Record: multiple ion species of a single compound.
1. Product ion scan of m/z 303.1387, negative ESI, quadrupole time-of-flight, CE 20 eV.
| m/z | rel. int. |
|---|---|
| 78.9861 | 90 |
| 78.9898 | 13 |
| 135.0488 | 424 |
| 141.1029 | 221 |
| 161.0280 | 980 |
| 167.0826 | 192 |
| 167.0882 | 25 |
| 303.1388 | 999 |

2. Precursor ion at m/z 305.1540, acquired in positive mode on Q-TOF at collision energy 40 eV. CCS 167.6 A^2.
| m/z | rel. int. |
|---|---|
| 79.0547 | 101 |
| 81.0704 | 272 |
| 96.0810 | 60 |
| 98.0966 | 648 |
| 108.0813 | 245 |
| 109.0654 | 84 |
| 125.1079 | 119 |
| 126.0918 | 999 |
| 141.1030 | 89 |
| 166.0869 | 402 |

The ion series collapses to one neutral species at 304.1460 from 303.1387 as [M-H]-; 304.1467 from 305.1540 as [M+H]+.
Molecular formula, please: C13H24N2O4S
What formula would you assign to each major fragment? from the [M+H]+ precursor, 166.0869 C9H12NO2+, 126.0918 C7H12NO+, 108.0813 C7H10N+, 98.0966 C6H12N+, 81.0704 C6H9+
Report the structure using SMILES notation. C(C(C)C)S(=O)(=O)CC(=O)N1CC(C(N)=O)CCC1C
Any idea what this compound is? 6-methyl-1-[2-(2-methylpropanesulfonyl)acetyl]piperidine-3-carboxamide
